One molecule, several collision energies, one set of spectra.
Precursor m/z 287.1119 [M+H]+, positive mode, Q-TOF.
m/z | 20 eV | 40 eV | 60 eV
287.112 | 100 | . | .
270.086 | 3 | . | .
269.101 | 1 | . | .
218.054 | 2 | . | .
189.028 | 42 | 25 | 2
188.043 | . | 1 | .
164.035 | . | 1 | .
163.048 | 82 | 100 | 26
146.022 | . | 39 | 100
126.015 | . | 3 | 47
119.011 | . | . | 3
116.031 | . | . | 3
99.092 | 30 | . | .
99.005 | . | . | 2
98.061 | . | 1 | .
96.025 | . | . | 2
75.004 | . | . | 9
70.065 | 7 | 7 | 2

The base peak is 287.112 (C12H14F3N4O+) when the collision energy is low and 146.022 (C6H3F3N+) when it is high.
Q: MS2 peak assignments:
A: 189.028 C7H4F3N2O+; 163.048 C6H6F3N2+; 146.022 C6H3F3N+; 126.015 C6H2F2N+; 99.092 C5H11N2+
Q: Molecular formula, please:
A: C12H13F3N4O
Q: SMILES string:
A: CC(C)(C#N)CNC(=O)Nc1cc(C(F)(F)F)ccn1
